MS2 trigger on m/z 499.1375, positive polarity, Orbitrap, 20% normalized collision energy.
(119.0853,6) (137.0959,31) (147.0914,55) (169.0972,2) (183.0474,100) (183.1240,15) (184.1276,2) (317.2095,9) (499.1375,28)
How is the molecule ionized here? [M+H]+. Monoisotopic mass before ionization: 498.1283. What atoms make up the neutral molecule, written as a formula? C25H26N2O5S2. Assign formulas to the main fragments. 183.0474 C9H11O2S+, 119.0853 C9H11+. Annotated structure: Cc1cc(C)c(S(=O)(=O)n2c(=O)n(S(=O)(=O)c3cc(C)c(C)cc3C)c3ccccc32)cc1C. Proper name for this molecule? 1,3-bis[(2,4,5-trimethylphenyl)sulfonyl]-1,3-dihydro-2H-benzimidazol-2-one.
